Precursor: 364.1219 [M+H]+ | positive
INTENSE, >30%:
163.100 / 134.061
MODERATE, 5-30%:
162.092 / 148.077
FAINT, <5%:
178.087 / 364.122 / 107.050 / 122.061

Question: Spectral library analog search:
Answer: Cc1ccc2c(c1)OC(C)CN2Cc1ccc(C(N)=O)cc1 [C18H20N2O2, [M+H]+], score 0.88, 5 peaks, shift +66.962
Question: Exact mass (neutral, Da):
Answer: 363.1140
Question: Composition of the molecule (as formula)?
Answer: C18H21NO5S
Question: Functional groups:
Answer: methoxy; aniline nitrogen; sulfonamide; benzene ring
Question: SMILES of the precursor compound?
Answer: COc1ccc(OC)c(S(=O)(=O)N2CC(C)Oc3cc(C)ccc32)c1
Question: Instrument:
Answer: Bruker timsTOF Pro 2
Question: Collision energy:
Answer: 20/40/60 eV combined
Question: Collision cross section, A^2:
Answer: 181.6
